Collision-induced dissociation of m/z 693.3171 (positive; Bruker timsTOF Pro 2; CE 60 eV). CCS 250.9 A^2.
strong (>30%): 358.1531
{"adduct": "[2M+Na]+", "formula": "C20H21N3O2"}
